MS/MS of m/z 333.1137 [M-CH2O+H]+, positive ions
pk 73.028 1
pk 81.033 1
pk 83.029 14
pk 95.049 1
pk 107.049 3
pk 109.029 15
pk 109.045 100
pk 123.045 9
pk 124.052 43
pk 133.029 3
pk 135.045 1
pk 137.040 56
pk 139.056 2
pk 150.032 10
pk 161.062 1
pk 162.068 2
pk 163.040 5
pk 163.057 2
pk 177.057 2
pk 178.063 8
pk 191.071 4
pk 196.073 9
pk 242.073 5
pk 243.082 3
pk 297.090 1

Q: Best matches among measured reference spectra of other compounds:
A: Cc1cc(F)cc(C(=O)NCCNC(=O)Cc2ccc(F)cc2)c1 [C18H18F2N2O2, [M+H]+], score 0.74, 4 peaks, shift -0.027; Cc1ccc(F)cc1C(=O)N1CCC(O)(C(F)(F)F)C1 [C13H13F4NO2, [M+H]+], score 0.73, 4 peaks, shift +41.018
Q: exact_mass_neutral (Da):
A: 362.1166
Q: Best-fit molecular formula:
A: C19H19FO6
Q: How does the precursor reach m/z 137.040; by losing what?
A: C10H12O4
Q: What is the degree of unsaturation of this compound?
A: 10
Q: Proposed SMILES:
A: COc1ccc(OCCC(=O)OCc2cc(F)cc3c2OCOC3)cc1
Q: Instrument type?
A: Bruker timsTOF Pro 2
Q: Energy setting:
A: 40 eV
Q: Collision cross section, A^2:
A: 173.8
